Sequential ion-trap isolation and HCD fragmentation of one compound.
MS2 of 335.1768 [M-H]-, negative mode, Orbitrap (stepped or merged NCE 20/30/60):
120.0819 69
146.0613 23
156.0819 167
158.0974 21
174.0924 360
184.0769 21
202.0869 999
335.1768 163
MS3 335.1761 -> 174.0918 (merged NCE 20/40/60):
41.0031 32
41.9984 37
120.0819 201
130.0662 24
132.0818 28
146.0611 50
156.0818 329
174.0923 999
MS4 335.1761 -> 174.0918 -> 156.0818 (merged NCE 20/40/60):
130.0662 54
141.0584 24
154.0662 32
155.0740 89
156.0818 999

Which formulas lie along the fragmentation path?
C21H23N2O2- -(C10H11NO)-> C11H12NO- -(H2O)-> C11H10N-
1. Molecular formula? C21H24N2O2
2. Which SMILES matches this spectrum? Cc1ccc(NC(=O)C2CC(=O)N(c3ccc(C)cc3C)C2)c(C)c1
